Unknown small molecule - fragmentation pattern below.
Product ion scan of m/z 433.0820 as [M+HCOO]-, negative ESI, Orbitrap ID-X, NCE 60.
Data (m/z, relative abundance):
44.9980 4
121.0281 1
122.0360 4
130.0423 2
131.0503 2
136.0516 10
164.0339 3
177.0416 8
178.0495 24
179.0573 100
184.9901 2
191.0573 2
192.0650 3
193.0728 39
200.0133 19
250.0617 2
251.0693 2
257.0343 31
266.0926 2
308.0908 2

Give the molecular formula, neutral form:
C17H16N4O5S
Key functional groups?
phenol; benzene ring; imidazole; pyrimidine; alkyne
Compound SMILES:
Cn1c(=O)c2c(nc(S(C)(=O)=O)n2C)n(CC#Cc2cccc(O)c2)c1=O
